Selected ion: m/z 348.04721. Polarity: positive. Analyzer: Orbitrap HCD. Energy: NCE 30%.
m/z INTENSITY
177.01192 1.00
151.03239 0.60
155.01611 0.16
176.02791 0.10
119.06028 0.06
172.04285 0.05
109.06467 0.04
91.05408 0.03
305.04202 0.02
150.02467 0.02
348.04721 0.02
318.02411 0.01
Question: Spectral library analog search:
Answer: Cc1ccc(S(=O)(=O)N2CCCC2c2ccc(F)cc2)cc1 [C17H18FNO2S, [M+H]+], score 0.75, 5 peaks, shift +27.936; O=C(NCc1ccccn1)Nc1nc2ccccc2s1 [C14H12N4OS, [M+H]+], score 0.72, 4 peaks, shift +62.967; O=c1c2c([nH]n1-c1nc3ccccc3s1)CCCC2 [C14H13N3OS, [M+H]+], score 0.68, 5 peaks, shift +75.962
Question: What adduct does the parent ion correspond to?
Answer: [M+H]+
Question: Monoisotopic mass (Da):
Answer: 347.0398
Question: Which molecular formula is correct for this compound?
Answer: C15H13N3O3S2
Question: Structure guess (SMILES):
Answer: S(=O)(=O)(NC(=O)Nc1nc2ccccc2s1)c1ccc(C)cc1
